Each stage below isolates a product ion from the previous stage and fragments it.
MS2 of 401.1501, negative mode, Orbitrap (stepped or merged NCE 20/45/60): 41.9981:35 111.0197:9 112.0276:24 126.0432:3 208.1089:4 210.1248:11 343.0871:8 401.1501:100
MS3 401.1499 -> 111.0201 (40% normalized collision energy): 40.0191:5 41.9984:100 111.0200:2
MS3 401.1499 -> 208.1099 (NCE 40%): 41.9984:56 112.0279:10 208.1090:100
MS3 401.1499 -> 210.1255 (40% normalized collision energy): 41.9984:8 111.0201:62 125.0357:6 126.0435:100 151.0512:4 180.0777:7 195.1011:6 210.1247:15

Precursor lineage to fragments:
C19H22ClN6O2- -(C15H19ClN4)-> C4H3N2O2-
C19H22ClN6O2- -(C9H8ClN3)-> C10H14N3O2-
C19H22ClN6O2- -(C9H6ClN3)-> C10H16N3O2-
Q: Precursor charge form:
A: [M-H]-
Q: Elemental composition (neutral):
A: C19H23ClN6O2
Q: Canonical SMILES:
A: C1(=O)NC(=O)NC1(C)C1CCN(Cc2nnc(-c3ccc(Cl)cc3)n2C)CC1
